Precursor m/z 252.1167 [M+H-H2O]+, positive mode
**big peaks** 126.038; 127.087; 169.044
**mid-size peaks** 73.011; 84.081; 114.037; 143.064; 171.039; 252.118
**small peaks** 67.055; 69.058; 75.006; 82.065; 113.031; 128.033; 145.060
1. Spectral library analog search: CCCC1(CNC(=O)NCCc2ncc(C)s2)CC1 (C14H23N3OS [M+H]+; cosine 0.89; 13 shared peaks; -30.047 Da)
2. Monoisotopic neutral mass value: 269.1198
3. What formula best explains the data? C12H19N3O2S
4. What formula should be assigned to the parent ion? C12H18N3OS+
5. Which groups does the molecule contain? alcohol; urea; thiazole
6. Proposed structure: N(CC(O)C1CC1)C(=O)NCCc1ncc(C)s1
7. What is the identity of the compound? 3-(2-cyclopropyl-2-hydroxyethyl)-1-[2-(5-methyl-1,3-thiazol-2-yl)ethyl]urea
8. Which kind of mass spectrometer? Bruker timsTOF Pro 2
9. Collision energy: 20/40/60 eV combined
10. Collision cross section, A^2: 157.1
